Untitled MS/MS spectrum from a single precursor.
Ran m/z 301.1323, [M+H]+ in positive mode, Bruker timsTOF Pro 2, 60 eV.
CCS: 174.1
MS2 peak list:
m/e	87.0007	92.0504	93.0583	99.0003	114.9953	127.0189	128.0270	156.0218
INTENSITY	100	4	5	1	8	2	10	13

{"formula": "C14H21ClN2O3", "smiles": "COc1ncc(CN2CC(CO)OC(C)(C)C2)cc1Cl", "name": "{4-[(5-chloro-6-methoxypyridin-3-yl)methyl]-6,6-dimethylmorpholin-2-yl}methanol"}
